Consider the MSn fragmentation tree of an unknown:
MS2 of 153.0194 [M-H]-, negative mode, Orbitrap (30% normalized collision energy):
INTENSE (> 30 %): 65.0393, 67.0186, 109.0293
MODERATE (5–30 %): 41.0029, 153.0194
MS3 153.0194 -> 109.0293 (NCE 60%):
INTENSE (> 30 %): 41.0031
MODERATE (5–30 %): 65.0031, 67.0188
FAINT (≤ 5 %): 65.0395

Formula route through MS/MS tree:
C7H5O4- -(CO2)-> C6H5O2-
Formula	C7H6O4
Np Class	Shikimates and Phenylpropanoids / Phenolic acids (C6-C1) / Simple phenolic acids
Smiles	O=C(O)c1ccc(O)cc1O
Name	2,4-dihydroxybenzoic acid
